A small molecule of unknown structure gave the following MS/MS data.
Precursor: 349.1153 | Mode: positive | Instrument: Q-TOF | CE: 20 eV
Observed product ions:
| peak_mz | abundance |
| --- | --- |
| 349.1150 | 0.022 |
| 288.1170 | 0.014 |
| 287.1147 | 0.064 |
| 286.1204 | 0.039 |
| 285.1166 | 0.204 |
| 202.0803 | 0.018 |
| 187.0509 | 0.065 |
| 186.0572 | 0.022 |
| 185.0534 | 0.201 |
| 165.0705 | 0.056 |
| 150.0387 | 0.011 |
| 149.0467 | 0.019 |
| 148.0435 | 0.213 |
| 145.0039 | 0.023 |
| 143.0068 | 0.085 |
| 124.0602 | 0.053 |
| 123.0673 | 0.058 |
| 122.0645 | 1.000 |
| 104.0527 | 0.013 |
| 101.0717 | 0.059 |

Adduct [M+H]+ -> M = 349.1153 - 1.0073 = 348.1080 Da
Taking C15H22ClFN2O2S from the 96 candidates at 10 ppm (+1.6 ppm error, RDBE 5).
Peak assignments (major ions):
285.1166 C14H19ClFN2O+, loss of CH4OS
185.0534 C10H11ClF+, loss of C5H12N2O2S
148.0435 C5H10NO2S+, loss of C10H13ClFN
122.0645 C4H12NOS+, loss of C11H11ClFNO
101.0717 C4H9N2O+, loss of C11H14ClFOS
Likely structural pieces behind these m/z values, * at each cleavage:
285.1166 *C(C)CNC(=O)NC(c1ccc(Cl)cc1F)C(C)C
185.0534 *C(c1ccc(Cl)cc1F)C(C)C
148.0435 *C(=O)NCC(C)S(C)=O
122.0645 *NCC(C)S(C)=O
This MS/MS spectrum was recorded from CC(C)C(NC(=O)NCC(C)S(C)=O)c1ccc(Cl)cc1F, which has the formula C15H22ClFN2O2S.
